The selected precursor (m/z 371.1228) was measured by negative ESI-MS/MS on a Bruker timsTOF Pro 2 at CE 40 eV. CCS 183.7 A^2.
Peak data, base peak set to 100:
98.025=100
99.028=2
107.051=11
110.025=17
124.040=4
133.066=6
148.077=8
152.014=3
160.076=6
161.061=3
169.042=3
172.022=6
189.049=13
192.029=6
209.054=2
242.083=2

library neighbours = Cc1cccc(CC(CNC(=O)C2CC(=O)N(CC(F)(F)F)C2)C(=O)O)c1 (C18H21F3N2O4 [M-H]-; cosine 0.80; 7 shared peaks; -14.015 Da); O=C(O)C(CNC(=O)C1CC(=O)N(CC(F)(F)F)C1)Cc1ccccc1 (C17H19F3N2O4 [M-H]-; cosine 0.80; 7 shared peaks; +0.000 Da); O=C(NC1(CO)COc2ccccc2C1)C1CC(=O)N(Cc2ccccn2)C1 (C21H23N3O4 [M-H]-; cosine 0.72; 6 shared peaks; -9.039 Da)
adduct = [M-H]-
neutral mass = 372.1297
candidate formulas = C17H19F3N2O4 (+1.0 ppm), C14H21ClN6O4 (-3.2 ppm), C7H21Cl2F3N10 (+5.6 ppm), C14H23F3N2O4S (-8.0 ppm); 112 CHNOPSFCl formulas within 10 ppm
formula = C17H19F3N2O4
precursor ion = C17H18F3N2O4-
fragments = 192.029 C7H5F3NO2-; 172.022 C7H4F2NO2-; 160.076 C10H10NO-; 148.077 C9H10NO-; 133.066 C9H9O-
smiles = O=C(NC1(CO)COc2ccccc2C1)C1CC(=O)N(CC(F)(F)F)C1
